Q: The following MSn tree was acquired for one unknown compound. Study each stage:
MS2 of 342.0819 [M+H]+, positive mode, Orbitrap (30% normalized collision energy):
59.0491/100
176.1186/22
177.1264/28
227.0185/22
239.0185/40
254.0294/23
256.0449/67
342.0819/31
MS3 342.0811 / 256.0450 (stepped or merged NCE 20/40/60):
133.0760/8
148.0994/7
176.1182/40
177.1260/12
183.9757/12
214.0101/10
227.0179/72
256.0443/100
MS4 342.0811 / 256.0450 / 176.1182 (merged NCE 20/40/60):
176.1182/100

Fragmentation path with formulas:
C14H21BrN3O2+, minus C4H6O2 gives C10H15BrN3+, minus BrH gives C10H14N3+
1. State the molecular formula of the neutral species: C14H20BrN3O2
2. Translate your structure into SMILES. COC(C)C(=O)N1CCc2c(Br)cnc(N(C)C)c2C1
